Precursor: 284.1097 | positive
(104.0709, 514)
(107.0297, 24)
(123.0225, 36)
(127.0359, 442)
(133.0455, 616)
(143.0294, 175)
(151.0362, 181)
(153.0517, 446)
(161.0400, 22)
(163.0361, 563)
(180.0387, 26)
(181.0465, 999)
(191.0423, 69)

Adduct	[M+H]+
Candidate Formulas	C14H15F2NO3 (+1.5 ppm), C9H13N7O4 (-1.7 ppm), C8H17N3O8 (+3.0 ppm), C8H18ClN5O4 (-8.2 ppm); 25 CHNOPSFCl formulas within 10 ppm
Formula	C14H15F2NO3
Precursor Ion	C14H16F2NO3+
Smiles	CCN(CC(=O)O)C(=O)C1CC1c1ccc(F)c(F)c1
Instrument	Bruker timsTOF Pro 2
Collision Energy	20/40/60 eV combined
Ccs	164.6
